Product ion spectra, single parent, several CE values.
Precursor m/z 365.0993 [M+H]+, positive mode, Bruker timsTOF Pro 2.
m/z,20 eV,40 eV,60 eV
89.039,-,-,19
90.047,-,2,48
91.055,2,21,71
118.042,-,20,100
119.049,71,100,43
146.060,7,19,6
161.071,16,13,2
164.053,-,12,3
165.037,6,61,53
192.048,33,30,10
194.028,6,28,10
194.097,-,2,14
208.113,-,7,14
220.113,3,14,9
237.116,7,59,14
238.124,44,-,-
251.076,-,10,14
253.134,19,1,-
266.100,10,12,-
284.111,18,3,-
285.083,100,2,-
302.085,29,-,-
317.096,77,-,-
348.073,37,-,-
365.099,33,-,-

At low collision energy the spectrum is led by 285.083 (C16H15NO2S+); at high energy, 118.042 (C8H6O+) takes over.
FRAGMENTS	348.073 C17H18NO3S2+, 317.096 C16H17N2O3S+, 302.085 C16H16NO3S+, 285.083 C16H15NO2S+, 284.111 C17H18NOS+, 266.100 C17H16NS+, 238.124 C16H16NO+, 237.116 C16H15NO+
FORMULA	C17H20N2O3S2
SMILES	CSCc1ccc(C(=O)Nc2cc(S(N)(=O)=O)cc(C)c2C)cc1
